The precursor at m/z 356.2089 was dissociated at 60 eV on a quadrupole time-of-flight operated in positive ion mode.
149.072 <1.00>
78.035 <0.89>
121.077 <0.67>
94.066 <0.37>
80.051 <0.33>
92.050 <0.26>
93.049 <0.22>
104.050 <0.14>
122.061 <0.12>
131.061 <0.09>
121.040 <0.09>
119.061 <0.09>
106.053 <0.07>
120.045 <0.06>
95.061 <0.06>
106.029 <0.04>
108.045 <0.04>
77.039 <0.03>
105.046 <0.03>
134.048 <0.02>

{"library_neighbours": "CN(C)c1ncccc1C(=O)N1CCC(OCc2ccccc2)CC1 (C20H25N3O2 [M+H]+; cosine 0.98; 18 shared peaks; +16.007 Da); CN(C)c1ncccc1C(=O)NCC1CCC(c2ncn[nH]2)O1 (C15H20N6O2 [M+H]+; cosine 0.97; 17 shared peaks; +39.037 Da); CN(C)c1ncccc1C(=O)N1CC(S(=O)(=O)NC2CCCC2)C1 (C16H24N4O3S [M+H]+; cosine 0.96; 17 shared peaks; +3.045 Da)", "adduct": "[M+H]+", "neutral_mass": "355.2008", "candidate_formulas": "C19H25N5O2 (+2.2 ppm), C15H33NO6S (-3.5 ppm), C11H30ClN9S (-4.8 ppm), C14H23F2N9 (-8.0 ppm), C19H30FNO2S (+9.8 ppm); 33 CHNOPSFCl formulas within 10 ppm", "formula": "C19H25N5O2", "smiles": "CCc1nnc(C23CCCC2CN(C(=O)c2cccnc2N(C)C)C3)o1"}
